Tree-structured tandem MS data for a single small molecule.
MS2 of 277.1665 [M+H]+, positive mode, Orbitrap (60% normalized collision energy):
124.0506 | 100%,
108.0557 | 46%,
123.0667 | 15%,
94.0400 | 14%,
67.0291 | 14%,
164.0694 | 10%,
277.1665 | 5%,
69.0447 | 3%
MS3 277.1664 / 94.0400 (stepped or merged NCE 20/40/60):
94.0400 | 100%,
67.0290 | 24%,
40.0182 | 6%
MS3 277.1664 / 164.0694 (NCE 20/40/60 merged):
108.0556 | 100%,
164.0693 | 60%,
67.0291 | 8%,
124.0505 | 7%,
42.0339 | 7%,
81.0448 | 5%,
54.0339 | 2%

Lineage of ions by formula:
C14H21N4O2+, minus C7H13O gives C7H8N4O+
Formula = C14H20N4O2
Smiles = CCC1CC(Cc2nc(-c3cncn3C)no2)CCO1
